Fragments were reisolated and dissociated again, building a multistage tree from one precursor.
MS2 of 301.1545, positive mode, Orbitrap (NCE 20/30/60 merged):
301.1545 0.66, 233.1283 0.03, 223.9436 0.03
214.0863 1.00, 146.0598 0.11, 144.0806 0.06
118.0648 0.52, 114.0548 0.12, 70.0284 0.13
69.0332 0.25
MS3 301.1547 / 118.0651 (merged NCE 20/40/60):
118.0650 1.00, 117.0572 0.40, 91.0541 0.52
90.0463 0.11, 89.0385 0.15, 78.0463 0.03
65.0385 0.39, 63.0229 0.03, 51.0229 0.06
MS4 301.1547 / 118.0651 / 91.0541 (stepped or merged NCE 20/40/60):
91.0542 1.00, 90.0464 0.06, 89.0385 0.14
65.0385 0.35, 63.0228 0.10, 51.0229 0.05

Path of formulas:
C17H21N2O3+, minus C9H13NO3 gives C8H8N+, minus CHN gives C7H7+
1. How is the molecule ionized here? [M+H]+
2. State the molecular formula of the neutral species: C17H20N2O3
3. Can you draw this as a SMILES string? O=C(c1cccc2c1CCN2C(=O)C1CC1)N1CCOCC1
